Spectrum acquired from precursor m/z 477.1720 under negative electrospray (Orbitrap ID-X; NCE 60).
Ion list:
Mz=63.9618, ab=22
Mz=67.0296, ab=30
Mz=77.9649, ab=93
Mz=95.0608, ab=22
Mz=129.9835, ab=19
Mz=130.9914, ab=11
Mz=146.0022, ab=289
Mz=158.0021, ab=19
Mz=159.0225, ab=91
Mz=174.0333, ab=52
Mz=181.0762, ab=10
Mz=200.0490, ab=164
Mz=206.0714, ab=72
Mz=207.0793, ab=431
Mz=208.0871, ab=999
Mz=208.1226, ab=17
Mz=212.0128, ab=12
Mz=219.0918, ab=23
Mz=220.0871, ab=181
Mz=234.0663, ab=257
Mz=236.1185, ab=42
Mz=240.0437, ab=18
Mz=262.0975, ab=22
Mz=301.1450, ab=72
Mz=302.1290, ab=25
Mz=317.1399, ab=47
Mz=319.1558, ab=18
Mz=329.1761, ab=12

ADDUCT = [M-H]-
NEUTRAL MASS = 478.1787
PRECURSOR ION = C24H25N6O3S-
FORMULA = C24H26N6O3S
SMILES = c1cc(NC(=O)C2CCCN(S(=O)(=O)c3cn(CC)cn3)C2)ccc1-c1nc2ccccc2[nH]1
NAME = N-[4-(1H-1,3-BENZODIAZOL-2-YL)PHENYL]-1-[(1-ETHYL-1H-IMIDAZOL-4-YL)SULFONYL]PIPERIDINE-3-CARBOXAMIDE
